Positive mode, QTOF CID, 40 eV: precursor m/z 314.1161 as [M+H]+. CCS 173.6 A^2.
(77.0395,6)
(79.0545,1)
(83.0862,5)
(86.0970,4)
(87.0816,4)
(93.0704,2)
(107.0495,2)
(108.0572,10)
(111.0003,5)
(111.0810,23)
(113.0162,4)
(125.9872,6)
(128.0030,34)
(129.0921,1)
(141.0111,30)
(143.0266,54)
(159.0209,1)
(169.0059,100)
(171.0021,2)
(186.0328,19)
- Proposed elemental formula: C15H20ClNO4
- Deduce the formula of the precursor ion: C15H21ClNO4+
- Substructures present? carboxylic acid; amide; methoxy; benzene ring; aryl chloride
- Enter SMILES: COc1cc(C(=O)NC(C)(CC(=O)O)C(C)C)ccc1Cl
